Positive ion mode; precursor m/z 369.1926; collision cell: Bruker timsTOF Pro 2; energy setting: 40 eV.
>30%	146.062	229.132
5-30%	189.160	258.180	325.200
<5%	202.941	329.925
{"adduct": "[M+H]+", "candidate_formulas": "C20H24N4O3 (+1.3 ppm), C12H25F5N4O3 (+1.7 ppm), C11H29N8O2PS (-5.0 ppm); 60 CHNOPSFCl formulas within 10 ppm", "formula": "C20H24N4O3", "fragments": "325.200 C19H25N4O+, 229.132 C14H17N2O+", "smiles": "COc1ccc(CN2CCCCC2c2nnc(C3CCCO3)o2)cc1C#N"}
